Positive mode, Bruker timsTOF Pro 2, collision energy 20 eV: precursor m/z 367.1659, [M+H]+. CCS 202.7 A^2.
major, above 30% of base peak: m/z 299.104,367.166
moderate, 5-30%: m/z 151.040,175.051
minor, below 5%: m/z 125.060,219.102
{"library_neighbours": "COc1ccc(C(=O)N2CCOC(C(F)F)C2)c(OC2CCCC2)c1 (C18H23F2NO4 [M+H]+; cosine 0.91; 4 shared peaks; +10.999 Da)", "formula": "C21H22N2O4", "fragments": "299.104 C16H15N2O4+, 175.051 C9H7N2O2+, 151.040 C8H7O3+, 125.060 C7H9O2+", "name": "4-(cyclopentyloxy)-3-methoxy-N-(3-oxo-2,3-dihydro-1H-isoindol-5-yl)benzamide", "smiles": "COc1cc(C(=O)Nc2ccc3c(c2)C(=O)NC3)ccc1OC1CCCC1"}
